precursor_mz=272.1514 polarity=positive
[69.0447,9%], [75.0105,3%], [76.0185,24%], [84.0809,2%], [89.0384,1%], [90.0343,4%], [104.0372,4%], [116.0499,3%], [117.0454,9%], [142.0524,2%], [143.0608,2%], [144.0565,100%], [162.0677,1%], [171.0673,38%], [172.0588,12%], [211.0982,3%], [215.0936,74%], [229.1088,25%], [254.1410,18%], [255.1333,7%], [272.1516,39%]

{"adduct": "[M+H]+", "formula": "C14H17N5O", "smiles": "CC1CNCCN1C(=O)c1cc(-n2cccn2)ccn1", "instrument": "Bruker timsTOF Pro 2", "collision_energy": "20/40/60 eV combined", "ccs": "162.4"}
